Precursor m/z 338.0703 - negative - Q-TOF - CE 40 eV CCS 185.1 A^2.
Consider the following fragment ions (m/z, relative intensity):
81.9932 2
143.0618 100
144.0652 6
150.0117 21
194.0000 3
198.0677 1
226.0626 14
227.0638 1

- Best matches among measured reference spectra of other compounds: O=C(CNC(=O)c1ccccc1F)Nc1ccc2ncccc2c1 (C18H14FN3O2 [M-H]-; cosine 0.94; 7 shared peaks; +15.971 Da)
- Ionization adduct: [M-H]-
- Neutral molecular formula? C18H14ClN3O2
- Identify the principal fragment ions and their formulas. 226.0626 C12H8N3O2-; 150.0117 C8H5ClN-; 143.0618 C9H7N2-
- Anyone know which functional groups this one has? amide, benzene ring, pyridine, aryl chloride
- Annotation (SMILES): c1(NC(=O)CNC(=O)c2ccccc2Cl)ccc2ncccc2c1
- Exam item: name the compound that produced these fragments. 2-[(2-chlorophenyl)formamido]-N-(quinolin-6-yl)acetamide
